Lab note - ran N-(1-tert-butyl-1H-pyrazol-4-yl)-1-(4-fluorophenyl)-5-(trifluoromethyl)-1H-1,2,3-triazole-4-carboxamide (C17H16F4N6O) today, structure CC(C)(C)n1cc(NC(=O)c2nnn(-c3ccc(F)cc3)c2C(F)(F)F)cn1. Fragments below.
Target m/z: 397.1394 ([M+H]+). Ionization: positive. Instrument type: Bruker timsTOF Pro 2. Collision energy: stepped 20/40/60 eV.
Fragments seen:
| mass/charge | Rel. Int. % |
| ---: | ---: |
| 82.0400 | 7 |
| 94.0404 | 5 |
| 110.0353 | 17 |
| 135.0484 | 5 |
| 182.0216 | 9 |
| 184.0374 | 7 |
| 210.0167 | 10 |
| 225.0537 | 5 |
| 230.0229 | 25 |
| 253.0520 | 11 |
| 341.0777 | 100 |
| 397.1399 | 7 |
Collision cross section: 197.2
